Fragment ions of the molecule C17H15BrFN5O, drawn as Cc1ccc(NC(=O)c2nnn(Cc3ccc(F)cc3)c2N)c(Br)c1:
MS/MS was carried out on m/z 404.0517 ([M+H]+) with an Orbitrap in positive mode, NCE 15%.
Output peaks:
- w (<5%): 222.986 296.120
- m (5-30%): 124.055 164.050 164.074 188.081 191.061 219.068 [C10H8FN4O+] 252.105 252.997 267.000 280.101 297.127 331.023 347.018 359.019
- s (>30%): 109.045 [C7H6F+] 163.066 237.078 404.051 [C17H16BrFN5O+]
